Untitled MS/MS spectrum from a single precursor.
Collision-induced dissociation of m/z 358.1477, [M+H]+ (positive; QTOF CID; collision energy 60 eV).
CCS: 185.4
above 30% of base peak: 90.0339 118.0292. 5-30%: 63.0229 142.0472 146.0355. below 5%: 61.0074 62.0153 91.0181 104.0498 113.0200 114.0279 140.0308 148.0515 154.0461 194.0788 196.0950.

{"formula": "C18H17F2N5O", "smiles": "O=C(NCC1CCN(c2ccc(F)c(F)c2)C1)c1ccc2[nH]nnc2c1"}
